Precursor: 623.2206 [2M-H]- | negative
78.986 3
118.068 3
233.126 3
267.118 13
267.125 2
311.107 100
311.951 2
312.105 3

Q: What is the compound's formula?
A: C14H20N2O4S
Q: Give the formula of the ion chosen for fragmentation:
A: C28H39N4O8S2-
Q: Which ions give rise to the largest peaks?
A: 78.986 CH3O2S-
Q: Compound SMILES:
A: CC1CN(Cc2ccccc2C(=O)O)CCN1S(C)(=O)=O
Q: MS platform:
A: Bruker timsTOF Pro 2
Q: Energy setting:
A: 40 eV
Q: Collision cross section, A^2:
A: 237.9
